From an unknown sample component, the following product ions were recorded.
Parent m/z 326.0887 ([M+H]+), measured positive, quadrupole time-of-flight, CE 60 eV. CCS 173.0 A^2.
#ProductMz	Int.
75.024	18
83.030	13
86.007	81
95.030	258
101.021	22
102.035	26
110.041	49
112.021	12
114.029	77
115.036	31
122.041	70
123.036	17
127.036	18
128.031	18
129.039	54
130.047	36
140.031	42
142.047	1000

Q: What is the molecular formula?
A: C13H13F2N5OS
Q: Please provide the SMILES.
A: O=C(CSCc1nnnn1C1CC1)Nc1ccc(F)cc1F
